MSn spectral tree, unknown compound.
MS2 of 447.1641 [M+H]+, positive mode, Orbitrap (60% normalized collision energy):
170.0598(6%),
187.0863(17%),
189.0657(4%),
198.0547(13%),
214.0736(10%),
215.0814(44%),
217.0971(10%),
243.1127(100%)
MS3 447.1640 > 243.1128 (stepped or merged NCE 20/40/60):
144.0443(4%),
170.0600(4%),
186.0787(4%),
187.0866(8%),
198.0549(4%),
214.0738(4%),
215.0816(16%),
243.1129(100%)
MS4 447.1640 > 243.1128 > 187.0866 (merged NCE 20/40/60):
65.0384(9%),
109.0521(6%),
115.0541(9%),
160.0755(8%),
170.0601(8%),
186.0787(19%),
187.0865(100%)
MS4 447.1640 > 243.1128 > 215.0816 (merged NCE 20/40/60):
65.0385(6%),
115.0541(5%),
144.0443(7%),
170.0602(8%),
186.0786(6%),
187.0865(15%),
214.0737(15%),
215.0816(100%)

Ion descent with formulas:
C22H22F3N4O3+ -(C8H7F3N2O)-> C14H15N2O2+ -(C3H4O)-> C11H11N2O+
C22H22F3N4O3+ -(C8H7F3N2O)-> C14H15N2O2+ -(C2H4)-> C12H11N2O2+
{"formula": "C22H21F3N4O3", "smiles": "c1cc(NC(=O)NCCn2nc(-c3ccc(OCC)cc3)ccc2=O)ccc1C(F)(F)F"}
